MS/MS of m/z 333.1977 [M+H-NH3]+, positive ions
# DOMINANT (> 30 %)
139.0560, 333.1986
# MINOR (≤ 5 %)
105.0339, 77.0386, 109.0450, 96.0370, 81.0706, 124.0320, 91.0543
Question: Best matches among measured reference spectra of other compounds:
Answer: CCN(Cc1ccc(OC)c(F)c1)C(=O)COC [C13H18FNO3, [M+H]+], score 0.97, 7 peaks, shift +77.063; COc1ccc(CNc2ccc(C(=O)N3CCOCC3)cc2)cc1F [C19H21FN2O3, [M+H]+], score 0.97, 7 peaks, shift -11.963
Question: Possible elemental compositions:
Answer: C19H28FN3O2 (+1.2 ppm), C18H33ClFNO2 (-4.0 ppm), C14H28F5N3O (+4.9 ppm), C16H29F6N (-9.9 ppm); 21 CHNOPSFCl formulas within 10 ppm
Question: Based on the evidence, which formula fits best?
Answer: C19H28FN3O2
Question: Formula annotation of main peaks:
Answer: 139.0560 C8H8FO+; 105.0339 C7H5O+; 77.0386 C6H5+
Question: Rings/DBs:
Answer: 7
Question: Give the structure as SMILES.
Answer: COc1ccc(CN2CCN(C(=O)C3CCCC(N)C3)CC2)cc1F
Question: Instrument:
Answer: Bruker timsTOF Pro 2
Question: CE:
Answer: stepped 20/40/60 eV
Question: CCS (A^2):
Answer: 185.3
